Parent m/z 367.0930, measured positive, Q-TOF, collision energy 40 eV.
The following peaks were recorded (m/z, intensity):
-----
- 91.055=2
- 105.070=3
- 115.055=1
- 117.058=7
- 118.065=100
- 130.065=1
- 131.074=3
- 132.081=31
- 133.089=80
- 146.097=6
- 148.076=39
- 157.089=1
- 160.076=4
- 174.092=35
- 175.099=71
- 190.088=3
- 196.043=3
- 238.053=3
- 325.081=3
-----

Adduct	[M+H]+
Formula	C17H16F2N2O3S
Fragments	175.099 C11H13NO+, 174.092 C11H12NO+, 148.076 C9H10NO+, 133.089 C9H11N+, 118.065 C8H8N+
Smiles	CC(=O)N1c2ccc(S(=O)(=O)Nc3cc(F)cc(F)c3)cc2CC1C
